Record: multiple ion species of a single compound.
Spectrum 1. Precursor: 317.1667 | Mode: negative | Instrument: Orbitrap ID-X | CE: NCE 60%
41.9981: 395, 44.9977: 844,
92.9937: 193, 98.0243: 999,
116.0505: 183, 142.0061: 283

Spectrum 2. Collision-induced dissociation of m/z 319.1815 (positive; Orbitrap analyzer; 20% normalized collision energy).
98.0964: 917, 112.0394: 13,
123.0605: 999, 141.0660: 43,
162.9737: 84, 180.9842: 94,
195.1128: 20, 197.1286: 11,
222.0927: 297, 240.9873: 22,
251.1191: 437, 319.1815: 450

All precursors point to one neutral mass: 318.1740 from 317.1667 as [M-H]-, 318.1742 from 319.1815 as [M+H]+.
Formula: C18H23FN2O2
Fragments: from the [M-H]- precursor, 116.0505 C8H6N-, 98.0243 C4H4NO2-, 41.9981 CNO-
Smiles: Cc1cccc(F)c1CNC(=O)C1CC(=O)N(C2CCCC2)C1
